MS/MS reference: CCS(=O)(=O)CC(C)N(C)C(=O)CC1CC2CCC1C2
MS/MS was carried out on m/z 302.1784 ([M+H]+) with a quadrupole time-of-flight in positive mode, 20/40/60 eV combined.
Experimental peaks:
TALL, above 30% of base peak at m/z 166.0906 [C6H16NO2S+].
MEDIUM, 5-30% at m/z 109.1018 [C8H13+], 302.1797 [C15H28NO3S+], 95.0860 [C7H11+], 137.0967 [C9H13O+].
SHORT, below 5% at m/z 109.0327 [C3H9O2S+].
CCS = 169.7
